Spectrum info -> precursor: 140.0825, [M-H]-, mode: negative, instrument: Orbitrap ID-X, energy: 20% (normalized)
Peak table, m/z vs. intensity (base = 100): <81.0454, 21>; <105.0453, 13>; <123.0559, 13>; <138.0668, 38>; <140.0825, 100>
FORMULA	C6H11N3O
NEUTRAL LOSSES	H3N (ammonia) to 123.0559
CLASS	Organonitrogen compounds / Amines
NAME	L-histidinol
SMILES	NC(CO)Cc1cnc[nH]1
MAIN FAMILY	Enterobacteriaceae
